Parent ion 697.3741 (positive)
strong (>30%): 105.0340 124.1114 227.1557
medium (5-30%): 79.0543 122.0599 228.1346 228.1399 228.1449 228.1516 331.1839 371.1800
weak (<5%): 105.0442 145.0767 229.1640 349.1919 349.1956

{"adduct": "[2M+H]+", "formula": "C22H24N2O2", "fragments": "227.1557 C15H19N2+, 124.1114 C8H14N+, 105.0340 C7H5O+", "diagnostic_ions": "105.0340 = benzoyl", "smiles": "N(CC1CC2(CCC2)CN1C(=O)c1ccccc1)C(=O)c1ccccc1", "instrument": "Bruker timsTOF Pro 2", "collision_energy": "60 eV", "ccs": "274.6"}
